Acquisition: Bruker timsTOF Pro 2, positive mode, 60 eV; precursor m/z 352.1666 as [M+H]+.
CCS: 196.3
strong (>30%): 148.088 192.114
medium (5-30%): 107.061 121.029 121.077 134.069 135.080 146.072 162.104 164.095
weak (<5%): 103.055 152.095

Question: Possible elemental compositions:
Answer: C20H21N3O3 (+2.9 ppm), C18H23F2N3S (+3.6 ppm), C18H18FN7 (-4.1 ppm), C17H23ClFN5 (-9.3 ppm); 52 CHNOPSFCl formulas within 10 ppm
Question: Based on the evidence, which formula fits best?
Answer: C20H21N3O3
Question: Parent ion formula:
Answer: C20H22N3O3+
Question: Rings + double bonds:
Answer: 12
Question: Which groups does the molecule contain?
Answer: amide; benzene ring; pyridine; morpholine; alkyne
Question: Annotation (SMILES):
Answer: C#CCOc1ccc(C(=O)N(C)c2ccc(N3CCOCC3)nc2)cc1
Question: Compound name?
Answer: N-methyl-N-[6-(morpholin-4-yl)pyridin-3-yl]-4-(prop-2-yn-1-yloxy)benzamide
